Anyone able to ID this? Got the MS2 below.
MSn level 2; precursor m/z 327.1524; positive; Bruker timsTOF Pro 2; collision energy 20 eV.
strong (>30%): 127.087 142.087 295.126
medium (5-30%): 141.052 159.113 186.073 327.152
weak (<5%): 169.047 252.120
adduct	[M+H]+
formula	C16H20F2N2O3
smiles	COC(=O)N1CCC(NC(=O)CCc2cccc(F)c2F)CC1
name	methyl 4-[3-(2,3-difluorophenyl)propanamido]piperidine-1-carboxylate
